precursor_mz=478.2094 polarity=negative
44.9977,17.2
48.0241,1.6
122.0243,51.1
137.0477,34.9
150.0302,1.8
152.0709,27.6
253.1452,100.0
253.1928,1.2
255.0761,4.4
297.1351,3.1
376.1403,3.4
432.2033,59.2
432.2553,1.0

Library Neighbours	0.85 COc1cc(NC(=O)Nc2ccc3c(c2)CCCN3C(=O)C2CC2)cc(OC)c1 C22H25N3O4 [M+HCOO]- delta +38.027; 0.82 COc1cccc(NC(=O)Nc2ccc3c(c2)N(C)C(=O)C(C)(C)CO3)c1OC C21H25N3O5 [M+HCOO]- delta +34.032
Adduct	[M+HCOO]-
Candidate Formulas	C24H27N5O3 (-0.4 ppm), C18H32ClF4N3O2 (-1.7 ppm), C20H36Cl2F3NO (-3.2 ppm); 54 CHNOPSFCl formulas within 5 ppm
Formula	C24H27N5O3
Fragments	432.2033 C24H26N5O3-, 376.1403 C20H18N5O3-, 253.1452 C15H17N4-
Neutral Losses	CH2O2 (formic acid from the adduct) to 432.2033
Rdbe	14
Smiles	COc1ccc(NC(=O)Nc2cccc(-c3ccc(N4CCCCC4)nn3)c2)c(OC)c1
Name	3-(2,4-DIMETHOXYPHENYL)-1-{3-[6-(PIPERIDIN-1-YL)PYRIDAZIN-3-YL]PHENYL}UREA
Instrument	Orbitrap ID-X
Collision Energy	NCE 15/20/60 merged
